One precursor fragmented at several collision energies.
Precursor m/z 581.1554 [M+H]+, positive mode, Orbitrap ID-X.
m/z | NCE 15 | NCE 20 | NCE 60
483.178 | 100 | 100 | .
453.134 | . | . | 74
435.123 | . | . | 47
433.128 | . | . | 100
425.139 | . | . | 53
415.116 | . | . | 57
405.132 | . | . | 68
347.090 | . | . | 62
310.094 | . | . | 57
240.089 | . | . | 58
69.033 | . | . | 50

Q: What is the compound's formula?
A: C23H26FN6O9P
Q: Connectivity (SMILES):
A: COc1cc(Nc2ncc(F)c(Nc3ccc4c(n3)N(COP(=O)(O)O)C(=O)C(C)(C)O4)n2)cc(OC)c1OC
Q: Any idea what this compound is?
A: Fostamatinib
